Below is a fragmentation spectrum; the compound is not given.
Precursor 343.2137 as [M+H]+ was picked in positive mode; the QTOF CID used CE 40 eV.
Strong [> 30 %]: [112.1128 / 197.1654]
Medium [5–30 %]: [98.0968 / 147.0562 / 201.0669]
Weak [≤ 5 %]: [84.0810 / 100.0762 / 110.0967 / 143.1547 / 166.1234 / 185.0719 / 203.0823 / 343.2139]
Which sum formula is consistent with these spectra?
C19H26N4O2
What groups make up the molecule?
amide, tertiary amine, benzene ring, piperidine, pyrimidine
Can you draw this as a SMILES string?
C1(CN(C)C(=O)CCn2cnc3ccccc3c2=O)CCCN(C)C1
